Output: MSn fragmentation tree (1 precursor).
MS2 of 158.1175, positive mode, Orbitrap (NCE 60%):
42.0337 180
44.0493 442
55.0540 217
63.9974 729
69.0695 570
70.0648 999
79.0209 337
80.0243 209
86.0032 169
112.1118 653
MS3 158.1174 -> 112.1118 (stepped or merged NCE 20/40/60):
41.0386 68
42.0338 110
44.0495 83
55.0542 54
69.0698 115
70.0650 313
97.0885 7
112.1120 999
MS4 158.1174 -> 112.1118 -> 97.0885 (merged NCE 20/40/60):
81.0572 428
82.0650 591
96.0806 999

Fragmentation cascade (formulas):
C8H16NO2+ -(CH2O2)-> C7H14N+ -(CH3)-> C6H11N+
Q: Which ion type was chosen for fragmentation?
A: [M+H]+
Q: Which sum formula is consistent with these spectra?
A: C8H15NO2
Q: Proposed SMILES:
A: CC1CCN(CC(=O)O)CC1
